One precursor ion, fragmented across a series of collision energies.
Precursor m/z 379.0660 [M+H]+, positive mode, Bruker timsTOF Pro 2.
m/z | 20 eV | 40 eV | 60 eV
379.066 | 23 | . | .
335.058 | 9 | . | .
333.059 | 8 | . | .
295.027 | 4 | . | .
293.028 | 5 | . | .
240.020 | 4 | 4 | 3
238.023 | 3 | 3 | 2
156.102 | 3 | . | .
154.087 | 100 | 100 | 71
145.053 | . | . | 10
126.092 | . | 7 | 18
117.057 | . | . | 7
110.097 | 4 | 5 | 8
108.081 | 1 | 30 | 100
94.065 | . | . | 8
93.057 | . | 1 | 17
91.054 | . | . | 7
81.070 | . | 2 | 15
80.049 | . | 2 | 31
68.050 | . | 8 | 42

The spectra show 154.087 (C8H12NO2+) as the strongest signal at low energy, with 108.081 (C7H10N+) taking its place at high energy.
1. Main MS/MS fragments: 154.087 C8H12NO2+, 126.092 C7H12NO+, 108.081 C7H10N+, 93.057 C6H7N+, 81.070 C6H9+, 80.049 C5H6N+, 68.050 C4H6N+
2. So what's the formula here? C17H19BrN2O3
3. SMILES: O=C(O)C1CCC(C(=O)N2CCc3ccc(Br)cc32)N1C1CC1
